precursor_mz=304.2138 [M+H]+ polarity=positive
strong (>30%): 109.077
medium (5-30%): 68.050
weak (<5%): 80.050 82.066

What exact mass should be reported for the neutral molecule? 303.2059. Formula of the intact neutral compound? C16H25N5O. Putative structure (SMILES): CCc1nnc(C2CCCN(Cc3cnn(C)c3C)C2C)o1. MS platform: Bruker timsTOF Pro 2. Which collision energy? 60 eV. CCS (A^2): 174.5.
